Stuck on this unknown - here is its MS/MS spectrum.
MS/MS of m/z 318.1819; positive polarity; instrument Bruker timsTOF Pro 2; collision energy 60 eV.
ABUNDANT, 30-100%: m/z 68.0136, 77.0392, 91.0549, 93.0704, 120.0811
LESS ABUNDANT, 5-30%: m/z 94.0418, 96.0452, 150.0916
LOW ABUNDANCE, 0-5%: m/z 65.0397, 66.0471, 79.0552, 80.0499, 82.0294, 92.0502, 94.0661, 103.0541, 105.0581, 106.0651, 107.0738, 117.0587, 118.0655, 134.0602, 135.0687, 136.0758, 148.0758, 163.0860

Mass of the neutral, [M+H]+ basis: 318.1819 - 1.0073 = 317.1746 Da
Entry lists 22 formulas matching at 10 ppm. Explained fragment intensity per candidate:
C10H23N9OS 0.0 ppm, 100%
C17H23N3O3 +2.2 ppm, 100%
C11H24N7O2P +5.4 ppm, 100%
Rather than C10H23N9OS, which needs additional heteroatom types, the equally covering C17H23N3O3 is selected (+2.2 ppm, RDBE 8).
Explained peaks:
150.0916 C9H12NO+, loss of C8H12N2O2
120.0811 C8H10N+, loss of C9H14N2O3
118.0655 C8H8N+, loss of C9H16N2O3
103.0541 C8H7+, loss of C9H17N3O3
96.0452 C5H6NO+, loss of C12H18N2O2
91.0549 C7H7+, loss of C10H17N3O3
68.0136 C3H2NO+, loss of C14H22N2O2
These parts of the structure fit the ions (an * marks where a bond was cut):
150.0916 *Cc1ncc(C)c(OC)c1C
120.0811 *Cc1ncc(C)c(*)c1C
118.0655 *Cc1ncc(C)c(*)c1C
68.0136 *CN(C)C(*)=O
Structure: CCc1noc(C)c1C(=O)N(C)Cc1ncc(C)c(OC)c1C (C17H23N3O3).
